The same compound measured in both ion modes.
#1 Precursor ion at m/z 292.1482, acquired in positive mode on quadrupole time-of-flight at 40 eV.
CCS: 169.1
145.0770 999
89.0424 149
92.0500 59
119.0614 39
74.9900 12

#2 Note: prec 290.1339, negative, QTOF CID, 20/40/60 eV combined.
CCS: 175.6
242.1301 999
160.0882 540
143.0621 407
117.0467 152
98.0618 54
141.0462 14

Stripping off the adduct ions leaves 291.1409 from 292.1482 as [M+H]+, 291.1412 from 290.1339 as [M-H]-.
1. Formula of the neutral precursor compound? C15H21N3OS
2. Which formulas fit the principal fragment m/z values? from the [M+H]+ precursor, 145.0770 C9H9N2+, 119.0614 C7H7N2+, 89.0424 C4H9S+
3. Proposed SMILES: c1cccc2nc(C(C)NC(=O)CC(CC)SC)[nH]c12
4. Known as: N-[(1S)-1-(1H-1,3-benzodiazol-2-yl)ethyl]-3-(methylsulfanyl)pentanamide
